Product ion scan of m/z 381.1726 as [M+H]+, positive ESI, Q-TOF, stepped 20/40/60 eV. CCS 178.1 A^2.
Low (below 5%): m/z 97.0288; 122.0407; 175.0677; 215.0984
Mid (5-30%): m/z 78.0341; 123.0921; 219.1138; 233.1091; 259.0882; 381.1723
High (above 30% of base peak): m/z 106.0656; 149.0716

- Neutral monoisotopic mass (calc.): 380.1649
- Formulas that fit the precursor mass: C18H30F2O2S2 (-0.5 ppm), C21H21FN4O2 (+1.2 ppm), C20H25FO6 (+4.8 ppm), C16H29F5S2 (+5.9 ppm), C12H25ClN8O4 (-9.0 ppm); 96 CHNOPSFCl formulas within 10 ppm
- Composition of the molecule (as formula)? C21H21FN4O2
- Assign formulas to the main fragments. 259.0882 C14H12FN2O2+, 233.1091 C13H14FN2O+, 219.1138 C12H15N2O2+, 123.0921 C7H11N2+, 106.0656 C7H8N+, 97.0288 C5H5O2+, 78.0341 C5H4N+
- Which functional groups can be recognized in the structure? amide; benzene ring; pyridine; pyrazole; aryl fluoride
- 2D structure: CC(NC(=O)C1CCOC1c1cnn(-c2ccccc2F)c1)c1ccccn1
